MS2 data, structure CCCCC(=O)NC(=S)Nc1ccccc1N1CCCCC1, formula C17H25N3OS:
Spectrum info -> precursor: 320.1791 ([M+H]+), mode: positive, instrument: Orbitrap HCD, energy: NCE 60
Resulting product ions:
41.039 10 C3H5+
69.070 41 C5H9+
93.057 3 C6H7N+
105.069 3
119.060 9 C7H7N2+
133.064 91
151.032 100 C7H7N2S+
163.032 55 C8H7N2S+
185.107 5
219.095 29 C12H15N2S+
